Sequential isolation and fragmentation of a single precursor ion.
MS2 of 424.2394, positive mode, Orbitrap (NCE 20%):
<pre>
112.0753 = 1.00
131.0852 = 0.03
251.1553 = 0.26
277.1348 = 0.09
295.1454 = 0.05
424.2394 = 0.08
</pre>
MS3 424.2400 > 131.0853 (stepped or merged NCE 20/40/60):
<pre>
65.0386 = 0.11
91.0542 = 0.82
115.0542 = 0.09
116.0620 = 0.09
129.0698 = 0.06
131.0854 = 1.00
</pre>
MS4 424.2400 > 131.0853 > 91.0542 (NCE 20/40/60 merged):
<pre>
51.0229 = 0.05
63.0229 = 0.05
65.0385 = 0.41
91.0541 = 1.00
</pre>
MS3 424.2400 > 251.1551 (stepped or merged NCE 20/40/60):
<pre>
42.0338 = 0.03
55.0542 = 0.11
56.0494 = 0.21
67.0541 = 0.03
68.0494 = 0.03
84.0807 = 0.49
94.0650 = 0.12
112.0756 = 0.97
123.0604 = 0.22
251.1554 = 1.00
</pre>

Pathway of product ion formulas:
C25H31FN3O2+ -(C15H20FN3O2)-> C10H11+ -(C3H4)-> C7H7+
C25H31FN3O2+ -(C11H11NO)-> C14H20FN2O+
- How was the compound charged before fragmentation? [M+H]+
- MolecularFormula: C25H30FN3O2
- SMILES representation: Cc1ccc(CNC(=O)C2CCN(C(=O)NC3CC(c4ccccc4)C3)CC2)cc1F
